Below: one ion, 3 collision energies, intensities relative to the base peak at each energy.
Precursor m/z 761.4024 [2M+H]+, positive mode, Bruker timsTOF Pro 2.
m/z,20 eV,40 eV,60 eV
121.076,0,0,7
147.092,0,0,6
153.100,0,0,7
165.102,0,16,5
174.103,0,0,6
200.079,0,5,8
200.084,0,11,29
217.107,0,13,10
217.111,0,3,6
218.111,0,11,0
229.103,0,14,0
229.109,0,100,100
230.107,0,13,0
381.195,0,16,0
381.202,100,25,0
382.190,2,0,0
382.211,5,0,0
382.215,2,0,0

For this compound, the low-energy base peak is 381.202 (C20H25N6O2+) and the high-energy base peak is 229.109 (C12H13N4O+).
Fragments: 381.202 C20H25N6O2+; 229.109 C12H13N4O+; 217.107 C11H13N4O+; 165.102 C9H13N2O+
Formula: C20H24N6O2
Smiles: CCc1c(C(=O)NCC2CCCOC2c2cn[nH]c2)cnn1-c1ccccn1
